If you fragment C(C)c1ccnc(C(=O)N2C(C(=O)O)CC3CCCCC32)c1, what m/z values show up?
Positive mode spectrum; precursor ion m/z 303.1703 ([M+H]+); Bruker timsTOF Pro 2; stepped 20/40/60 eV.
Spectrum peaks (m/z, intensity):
dominant (above 30% of base peak) at m/z 106.0656 [C7H8N+] / 257.1659 [C16H21N2O+] / 303.1710 [C17H23N2O3+].
intermediate (5-30%) at m/z 77.0392 [C6H5+] / 79.0549 [C6H7+] / 81.0705 [C6H9+] / 124.1127 [C8H14N+] / 134.0608 [C8H8NO+] / 151.0874 [C8H11N2O+] / 177.1028 [C10H13N2O+].
minor (below 5%) at m/z 107.0860 [C8H11+] / 124.0763 [C7H10NO+] / 207.0770 [C10H11N2O3+] / 239.1551 [C16H19N2+].
